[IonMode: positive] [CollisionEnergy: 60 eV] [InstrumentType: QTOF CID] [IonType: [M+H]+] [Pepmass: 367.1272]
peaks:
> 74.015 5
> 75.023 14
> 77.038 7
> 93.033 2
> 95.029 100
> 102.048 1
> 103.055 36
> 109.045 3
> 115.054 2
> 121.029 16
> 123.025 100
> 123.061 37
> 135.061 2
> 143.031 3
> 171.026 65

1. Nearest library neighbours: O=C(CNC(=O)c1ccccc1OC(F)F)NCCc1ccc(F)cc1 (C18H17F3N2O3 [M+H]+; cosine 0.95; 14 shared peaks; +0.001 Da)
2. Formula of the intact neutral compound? C18H17F3N2O3
3. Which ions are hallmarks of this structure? 109.045 = fluorobenzyl, 77.038 = phenyl
4. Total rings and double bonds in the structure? 10
5. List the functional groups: amide, benzene ring, aryl fluoride
6. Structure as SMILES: O=C(CNC(=O)c1ccccc1OC(F)F)NCCc1ccccc1F
